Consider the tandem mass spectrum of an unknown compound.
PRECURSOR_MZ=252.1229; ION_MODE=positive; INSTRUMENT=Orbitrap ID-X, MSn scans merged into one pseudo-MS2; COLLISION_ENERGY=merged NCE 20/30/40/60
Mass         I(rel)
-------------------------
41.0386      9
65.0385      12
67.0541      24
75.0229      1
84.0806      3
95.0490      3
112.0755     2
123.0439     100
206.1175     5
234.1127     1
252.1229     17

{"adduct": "[M+H]+", "formula": "C13H17NO4", "smiles": "Cc1cc(C)c(C(=O)N2CCC(C)(C(=O)O)C2)o1"}
